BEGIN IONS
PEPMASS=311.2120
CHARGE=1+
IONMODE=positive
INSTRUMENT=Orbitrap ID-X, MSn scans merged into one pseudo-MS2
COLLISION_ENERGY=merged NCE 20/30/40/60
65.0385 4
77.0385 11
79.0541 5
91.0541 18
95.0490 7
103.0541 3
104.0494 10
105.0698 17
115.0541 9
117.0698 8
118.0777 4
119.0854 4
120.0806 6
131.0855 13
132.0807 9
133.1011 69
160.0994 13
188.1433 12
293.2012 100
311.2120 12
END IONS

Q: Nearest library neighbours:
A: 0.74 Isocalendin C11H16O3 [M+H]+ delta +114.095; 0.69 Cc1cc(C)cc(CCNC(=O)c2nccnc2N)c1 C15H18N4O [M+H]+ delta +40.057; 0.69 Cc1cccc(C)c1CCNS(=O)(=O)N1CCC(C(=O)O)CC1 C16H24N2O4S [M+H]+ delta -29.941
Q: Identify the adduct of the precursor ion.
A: [M+H]+
Q: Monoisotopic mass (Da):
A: 310.2045
Q: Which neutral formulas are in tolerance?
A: C20H26N2O (+0.7 ppm), C10H24F2N8O (+2.0 ppm), C12H30N4O3S (+2.8 ppm), C17H27FN2O2 (-3.0 ppm), C15H26F4N2 (+4.9 ppm); 7 CHNOPSFCl formulas within 5 ppm
Q: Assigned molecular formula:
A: C20H26N2O
Q: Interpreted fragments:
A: 293.2012 C20H25N2+, 133.1011 C10H13+, 91.0541 C7H7+
Q: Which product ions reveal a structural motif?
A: 91.0541 = benzyl/tropylium, 77.0385 = phenyl
Q: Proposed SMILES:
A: Cc1ccc(C(O)CN2CCN(c3ccccc3)CC2)c(C)c1
Q: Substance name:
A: 1-(2,4-DIMETHYLPHENYL)-2-(4-PHENYLPIPERAZIN-1-YL)ETHAN-1-OL
